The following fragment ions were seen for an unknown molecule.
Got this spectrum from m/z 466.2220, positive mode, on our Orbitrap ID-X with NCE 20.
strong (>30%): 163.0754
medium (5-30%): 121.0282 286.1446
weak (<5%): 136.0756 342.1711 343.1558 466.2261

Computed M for [M+H]+: 466.2220 - 1.0073 = 465.2147
Considering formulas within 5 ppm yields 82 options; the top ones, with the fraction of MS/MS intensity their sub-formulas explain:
C17H29F2N7O6 0.0 ppm, 100%
C27H31NO6 -0.9 ppm, 100%
C22H31F4NO5 +1.9 ppm, 100%
C20H31N7O4S -2.4 ppm, 100%
Tie-break: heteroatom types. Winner C27H31NO6 (-0.9 ppm, RDBE 13); runner-up C17H29F2N7O6 needs more element kinds.
Candidate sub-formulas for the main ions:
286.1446 C17H20NO3+, loss of C10H12O3
163.0754 C10H11O2+, loss of C17H21NO4
121.0282 C7H5O2+, loss of C20H27NO4
Parts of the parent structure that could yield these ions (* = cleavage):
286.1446 *N(C(=O)c1ccc(OC(C)C)cc1)c1ccc(OC)cc1
163.0754 *C(=O)c1ccc(OC(C)C)cc1
121.0282 *Oc1ccc(OC)cc1
Annotation: c1cc(C(=O)N(CC(O)COc2ccc(OC)cc2)c2ccc(OC)cc2)ccc1OC(C)C, C27H31NO6
